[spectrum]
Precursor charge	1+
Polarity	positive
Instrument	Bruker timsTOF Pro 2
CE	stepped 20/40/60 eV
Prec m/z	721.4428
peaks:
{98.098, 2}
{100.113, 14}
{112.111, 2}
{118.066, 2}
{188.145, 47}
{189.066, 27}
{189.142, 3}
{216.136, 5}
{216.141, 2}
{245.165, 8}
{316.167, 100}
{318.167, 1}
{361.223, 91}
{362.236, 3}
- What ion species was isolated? [2M+H]+
- Neutral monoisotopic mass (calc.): 360.2161
- So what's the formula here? C19H28N4O3
- Precursor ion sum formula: C38H57N8O6+
- Give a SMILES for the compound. c1(C(NCC(=O)NC(=O)NCC)C(=O)N2CCC(C)CC2)ccccc1
